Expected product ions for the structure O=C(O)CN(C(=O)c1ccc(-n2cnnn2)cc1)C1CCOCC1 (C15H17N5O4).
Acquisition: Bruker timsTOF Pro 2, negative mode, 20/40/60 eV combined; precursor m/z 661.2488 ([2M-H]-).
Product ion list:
(330.1213) 100 <C15H16N5O4->; (145.0518) 18 <C7H5N4->;
(286.1314) 14 <C14H16N5O2->; (256.1087) 4;
(173.0602) 3; (258.1363) 3 <C13H16N5O->;
(158.0815) 3 <C7H12NO3->; (258.1254) 2
